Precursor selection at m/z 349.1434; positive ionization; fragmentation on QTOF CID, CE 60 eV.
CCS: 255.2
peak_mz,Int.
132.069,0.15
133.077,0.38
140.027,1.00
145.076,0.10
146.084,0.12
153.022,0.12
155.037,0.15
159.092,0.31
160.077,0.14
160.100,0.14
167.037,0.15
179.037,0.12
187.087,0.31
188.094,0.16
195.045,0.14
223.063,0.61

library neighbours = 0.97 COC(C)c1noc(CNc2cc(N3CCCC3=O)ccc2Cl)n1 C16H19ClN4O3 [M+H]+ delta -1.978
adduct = [M+H]+
candidate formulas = C17H21ClN4O2 (+2.4 ppm), C14H25Cl2F3N2 (+4.1 ppm), C12H21ClF4N4O (+6.1 ppm); 81 CHNOPSFCl formulas within 10 ppm
formula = C17H21ClN4O2
fragments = 223.063 C11H12ClN2O+; 159.092 C10H11N2+; 140.027 C7H7ClN+
smiles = c1cc(Cl)c(NCc2nc(CC(C)C)no2)cc1N1CCCC1=O
